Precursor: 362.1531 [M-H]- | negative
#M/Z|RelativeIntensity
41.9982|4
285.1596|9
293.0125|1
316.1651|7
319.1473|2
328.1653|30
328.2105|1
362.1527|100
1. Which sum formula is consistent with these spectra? C18H25N3O3S
2. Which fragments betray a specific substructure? 41.9982 = cyanate
3. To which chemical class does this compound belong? Biotin and derivatives
4. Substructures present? amide; phenol; urea; thioether; benzene ring
5. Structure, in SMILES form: O=C(CCCCC1SCC2NC(=O)NC21)NCCc1ccc(O)cc1
6. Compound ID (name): Biotinyl tyramide
7. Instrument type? Orbitrap ID-X
8. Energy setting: 20% (normalized)
